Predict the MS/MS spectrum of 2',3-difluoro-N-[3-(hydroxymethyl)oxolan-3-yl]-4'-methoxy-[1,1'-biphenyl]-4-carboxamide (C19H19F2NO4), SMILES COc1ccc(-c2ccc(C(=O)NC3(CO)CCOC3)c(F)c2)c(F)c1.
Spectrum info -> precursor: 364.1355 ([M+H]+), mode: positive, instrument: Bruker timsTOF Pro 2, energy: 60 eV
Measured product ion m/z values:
peaks <- data.frame(moz = c(156.038, 170.053, 171.061, 175.036, 176.044, 184.032, 188.044, 204.039, 218.054, 219.063, 232.034, 247.057),
  intensity = c(4, 6, 4, 14, 74, 3, 31, 100, 4, 18, 19, 45),
  assignment = c(NA, "C12H7F+", NA, "C11H5F2+", "C11H6F2+", "C12H5FO+", "C12H6F2+", "C12H6F2O+", "C13H8F2O+", "C13H9F2O+", "C13H6F2O2+", "C14H9F2O2+"))
Ion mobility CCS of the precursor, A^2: 186.6
